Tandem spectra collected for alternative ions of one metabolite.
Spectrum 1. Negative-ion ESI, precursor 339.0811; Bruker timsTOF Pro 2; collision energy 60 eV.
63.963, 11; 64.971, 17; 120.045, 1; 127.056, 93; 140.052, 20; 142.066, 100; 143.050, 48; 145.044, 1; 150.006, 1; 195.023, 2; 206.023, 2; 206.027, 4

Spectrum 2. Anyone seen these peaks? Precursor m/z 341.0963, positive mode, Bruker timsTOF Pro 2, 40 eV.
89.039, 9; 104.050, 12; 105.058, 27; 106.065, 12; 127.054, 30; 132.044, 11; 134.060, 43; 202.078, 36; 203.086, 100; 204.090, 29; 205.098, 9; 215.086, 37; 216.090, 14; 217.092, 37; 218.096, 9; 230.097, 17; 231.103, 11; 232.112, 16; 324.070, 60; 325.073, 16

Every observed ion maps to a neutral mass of 340.0884 from 339.0811 as [M-H]-; 340.0890 from 341.0963 as [M+H]+.
- What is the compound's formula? C18H16N2O3S
- Assign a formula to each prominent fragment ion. from the [M-H]- precursor, 206.027 C10H8NO2S-, 127.056 C10H7-, 64.971 HO2S-, 63.963 O2S-
- Structural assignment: NC(=O)c1cccc(CNS(=O)(=O)c2cccc3ccccc23)c1
- What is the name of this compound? 3-[(naphthalene-1-sulfonamido)methyl]benzamide
